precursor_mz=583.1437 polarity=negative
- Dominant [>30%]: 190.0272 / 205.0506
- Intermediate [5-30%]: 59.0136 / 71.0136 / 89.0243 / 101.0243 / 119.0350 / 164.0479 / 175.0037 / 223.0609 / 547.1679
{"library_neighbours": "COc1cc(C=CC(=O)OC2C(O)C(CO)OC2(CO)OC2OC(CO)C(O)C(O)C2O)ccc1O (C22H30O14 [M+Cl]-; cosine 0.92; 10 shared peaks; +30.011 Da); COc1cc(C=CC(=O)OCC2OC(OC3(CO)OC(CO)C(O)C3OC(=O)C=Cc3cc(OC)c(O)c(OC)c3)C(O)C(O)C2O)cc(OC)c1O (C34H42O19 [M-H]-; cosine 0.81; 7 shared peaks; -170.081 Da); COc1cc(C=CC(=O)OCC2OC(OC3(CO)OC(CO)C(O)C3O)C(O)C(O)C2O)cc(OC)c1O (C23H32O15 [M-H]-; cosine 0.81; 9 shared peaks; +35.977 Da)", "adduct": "[M+Cl]-", "candidate_formulas": "C23H32O15 (+0.3 ppm), C21H36F3N2O5PS2 (-2.3 ppm), C21H38Cl2N2O8S (+3.1 ppm), C22H29N8O5PS (+4.3 ppm), C21H31F3O13 (+4.8 ppm); 303 CHNOPSFCl formulas within 5 ppm", "formula": "C23H32O15", "precursor_ion": "C23H32ClO15-", "fragments": "547.1679 C23H31O15-; 205.0506 C11H9O4-; 190.0272 C10H6O4-; 89.0243 C3H5O3-; 59.0136 C2H3O2-", "groups": "ester; phenol; alcohol; methoxy; glycoside; benzene ring", "smiles": "COc1cc(C=CC(=O)OC2C(O)C(CO)OC2(CO)OC2OC(CO)C(O)C(O)C2O)cc(OC)c1O", "name": "Sibiricose A6", "instrument": "Orbitrap ID-X, MSn scans merged into one pseudo-MS2", "collision_energy": "stepped or merged NCE 15/20/40/60"}
